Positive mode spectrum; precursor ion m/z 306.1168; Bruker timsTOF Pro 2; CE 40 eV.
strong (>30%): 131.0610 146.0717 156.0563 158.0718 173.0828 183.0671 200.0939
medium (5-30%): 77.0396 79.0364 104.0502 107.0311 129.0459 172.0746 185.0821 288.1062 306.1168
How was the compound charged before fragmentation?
[M+H]+
MolecularFormula:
C14H13F2N5O
Proposed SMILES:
FC(F)CCc1nc(Cc2nncn2-c2ccccc2)no1
